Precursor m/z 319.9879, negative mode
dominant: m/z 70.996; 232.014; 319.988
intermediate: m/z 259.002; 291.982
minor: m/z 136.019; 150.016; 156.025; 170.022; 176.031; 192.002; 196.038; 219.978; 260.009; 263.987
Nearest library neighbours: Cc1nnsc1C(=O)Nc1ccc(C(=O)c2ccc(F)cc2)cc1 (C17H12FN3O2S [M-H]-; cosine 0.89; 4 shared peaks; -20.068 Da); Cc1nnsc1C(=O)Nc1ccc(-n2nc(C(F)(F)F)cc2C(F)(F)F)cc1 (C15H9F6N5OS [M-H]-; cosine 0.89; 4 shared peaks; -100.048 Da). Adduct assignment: [M-H]-. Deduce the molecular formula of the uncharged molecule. C11H7ClF3N3OS. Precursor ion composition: C11H6ClF3N3OS-. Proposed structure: FC(F)(F)c1ccc(Cl)c(NC(=O)c2snnc2C)c1. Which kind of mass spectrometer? Orbitrap ID-X, MSn scans merged into one pseudo-MS2. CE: stepped or merged NCE 20/30/40/60.
